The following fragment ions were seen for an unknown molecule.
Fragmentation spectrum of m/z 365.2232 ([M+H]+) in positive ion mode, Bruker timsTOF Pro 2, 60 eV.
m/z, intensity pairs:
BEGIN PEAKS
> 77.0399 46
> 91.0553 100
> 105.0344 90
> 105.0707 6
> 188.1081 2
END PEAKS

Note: [M+H]+ assumed; M = 365.2232 - 1.0073 = 364.2159 Da.
Taking C23H28N2O2 from the 33 candidates at 10 ppm (+2.3 ppm error, RDBE 11).
Working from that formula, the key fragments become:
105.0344 C7H5O+, loss of C16H24N2O; benzoyl
91.0553 C7H7+, loss of C16H22N2O2; benzyl/tropylium
77.0399 C6H5+, loss of C17H24N2O2; phenyl
Substructure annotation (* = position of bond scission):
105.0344 *C(=O)c1ccccc1
91.0553 *C(*)c1ccccc1
The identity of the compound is CC(C)C(C(=O)NC1CCN(C(=O)c2ccccc2)CC1)c1ccccc1, formula C23H28N2O2.
